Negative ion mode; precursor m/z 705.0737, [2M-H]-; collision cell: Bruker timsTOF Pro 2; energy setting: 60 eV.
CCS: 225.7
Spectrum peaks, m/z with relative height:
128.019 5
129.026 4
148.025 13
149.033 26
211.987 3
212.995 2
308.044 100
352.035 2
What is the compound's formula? C10H10F3N5O4S
What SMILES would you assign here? Cn1ncc(NS(=O)(=O)c2cnn(CC(F)(F)F)c2)c1C(=O)O
